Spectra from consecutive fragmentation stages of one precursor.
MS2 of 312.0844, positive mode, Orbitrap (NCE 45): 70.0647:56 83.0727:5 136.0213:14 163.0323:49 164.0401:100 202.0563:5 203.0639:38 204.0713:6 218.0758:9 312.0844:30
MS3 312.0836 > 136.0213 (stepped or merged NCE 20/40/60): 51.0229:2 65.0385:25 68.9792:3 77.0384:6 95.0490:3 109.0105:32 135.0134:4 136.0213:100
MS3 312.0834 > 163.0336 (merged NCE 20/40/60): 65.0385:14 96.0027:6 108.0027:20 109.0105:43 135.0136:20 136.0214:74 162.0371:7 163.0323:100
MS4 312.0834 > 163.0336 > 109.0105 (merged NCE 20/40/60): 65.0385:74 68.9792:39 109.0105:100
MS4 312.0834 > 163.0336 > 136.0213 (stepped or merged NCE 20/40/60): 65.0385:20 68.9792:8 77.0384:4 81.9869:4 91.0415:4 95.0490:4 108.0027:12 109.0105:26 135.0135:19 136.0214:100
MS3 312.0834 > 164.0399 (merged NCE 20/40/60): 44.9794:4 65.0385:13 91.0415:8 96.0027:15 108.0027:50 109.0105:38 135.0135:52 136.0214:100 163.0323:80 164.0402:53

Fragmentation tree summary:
C13H18N3O2S2+ -(C6H12N2O2S)-> C7H6NS+
C13H18N3O2S2+ -(C5H11NO2S)-> C8H7N2S+ -(C2H2N2)-> C6H5S+
C13H18N3O2S2+ -(C5H11NO2S)-> C8H7N2S+ -(CHN)-> C7H6NS+
C13H18N3O2S2+ -(C5H10NO2S)-> C8H8N2S+
adduct: [M+H]+
formula: C13H17N3O2S2
smiles: CN(C1CCN(c2nc3ccccc3s2)C1)S(C)(=O)=O
